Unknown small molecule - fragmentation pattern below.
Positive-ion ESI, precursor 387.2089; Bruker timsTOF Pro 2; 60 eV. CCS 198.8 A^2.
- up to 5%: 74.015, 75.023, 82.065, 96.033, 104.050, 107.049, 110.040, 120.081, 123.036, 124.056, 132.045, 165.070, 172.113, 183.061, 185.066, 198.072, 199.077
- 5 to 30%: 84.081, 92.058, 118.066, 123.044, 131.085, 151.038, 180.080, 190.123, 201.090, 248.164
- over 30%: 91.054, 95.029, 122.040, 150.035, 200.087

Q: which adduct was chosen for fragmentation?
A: [M+H]+
Q: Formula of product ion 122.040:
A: C7H5FN+
Q: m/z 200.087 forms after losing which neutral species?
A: C9H17NO3
Q: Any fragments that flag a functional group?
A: 91.054 = benzyl/tropylium; 84.081 = tetrahydropyridinium (piperidine type)
Q: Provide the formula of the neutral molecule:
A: C22H27FN2O3
Q: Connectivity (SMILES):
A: O=C(Nc1ccc(F)cc1)C(c1ccccc1)N1CCC(OCCCO)CC1
Q: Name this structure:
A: N-(4-fluorophenyl)-2-[4-(3-hydroxypropoxy)piperidin-1-yl]-2-phenylacetamide
